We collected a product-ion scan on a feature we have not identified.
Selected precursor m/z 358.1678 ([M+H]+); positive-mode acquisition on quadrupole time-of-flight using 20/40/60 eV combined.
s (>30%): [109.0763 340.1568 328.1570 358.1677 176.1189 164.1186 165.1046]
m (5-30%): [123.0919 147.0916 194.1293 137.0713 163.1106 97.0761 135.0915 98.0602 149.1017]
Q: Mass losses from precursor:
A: H2O (water) to 340.1568; CH2O (formaldehyde) to 328.1570
Q: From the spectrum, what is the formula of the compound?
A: C18H20FN5O2
Q: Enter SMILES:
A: Cc1nn(C)cc1C1OCCC1NCc1nc(-c2ccc(F)cc2)no1
Q: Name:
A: (2R,3S)-2-(1,3-dimethyl-1H-pyrazol-4-yl)-N-{[3-(4-fluorophenyl)-1,2,4-oxadiazol-5-yl]methyl}oxolan-3-amine
